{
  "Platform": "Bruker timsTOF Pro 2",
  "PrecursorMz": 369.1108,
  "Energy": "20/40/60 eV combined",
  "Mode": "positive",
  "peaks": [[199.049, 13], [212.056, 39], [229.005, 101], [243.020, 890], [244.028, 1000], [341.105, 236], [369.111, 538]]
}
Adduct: [M+Na]+
Formula: C15H18N6O2S
Fragments: 244.028 C10H6N5OS+, 243.020 C10H8N2NaO2S+, 229.005 C9H6N2NaO2S+
Smiles: n1(CC(C)C)nnnc1SCc1cn2cccc(C(=O)OC)c2n1
